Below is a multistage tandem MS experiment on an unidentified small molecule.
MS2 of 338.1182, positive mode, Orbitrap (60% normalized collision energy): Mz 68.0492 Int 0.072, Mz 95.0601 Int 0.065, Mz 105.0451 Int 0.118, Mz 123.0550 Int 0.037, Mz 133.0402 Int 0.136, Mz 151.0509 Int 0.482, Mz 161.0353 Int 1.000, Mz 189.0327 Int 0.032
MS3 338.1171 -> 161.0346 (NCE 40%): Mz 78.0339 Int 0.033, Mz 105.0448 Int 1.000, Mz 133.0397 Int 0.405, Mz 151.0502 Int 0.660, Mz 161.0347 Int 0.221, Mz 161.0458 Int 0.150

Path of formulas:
C15H20N3O4S+ -(C7H15NO2S)-> C8H5N2O2+
Give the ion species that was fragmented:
[M+H]+
Elemental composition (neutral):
C15H19N3O4S
Annotated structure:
CS(=O)(=O)C1CCCN(C(=O)c2ccc3[nH]c(=O)[nH]c3c2)CC1
